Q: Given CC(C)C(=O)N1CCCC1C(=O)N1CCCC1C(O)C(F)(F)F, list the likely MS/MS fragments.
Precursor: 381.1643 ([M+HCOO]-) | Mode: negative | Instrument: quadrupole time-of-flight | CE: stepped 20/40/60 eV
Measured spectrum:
add_peak(68.996, 2.2)
add_peak(86.061, 9.9)
add_peak(132.082, 4.2)
add_peak(167.083, 6.1)
add_peak(195.112, 3.3)
add_peak(237.160, 11.9)
add_peak(265.156, 100.0)
add_peak(335.159, 12.5)
Collision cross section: 179.0
